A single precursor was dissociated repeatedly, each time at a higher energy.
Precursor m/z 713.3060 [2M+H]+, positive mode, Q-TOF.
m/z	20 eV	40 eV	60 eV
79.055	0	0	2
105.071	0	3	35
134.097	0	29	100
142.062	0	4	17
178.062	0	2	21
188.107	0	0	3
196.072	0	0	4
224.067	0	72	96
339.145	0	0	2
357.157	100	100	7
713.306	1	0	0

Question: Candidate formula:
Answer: C18H20N4O4
Question: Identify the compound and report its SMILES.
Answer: O=C(O)Cn1ccc(NC(=O)C2CC(=O)N(CCc3ccccc3)C2)n1
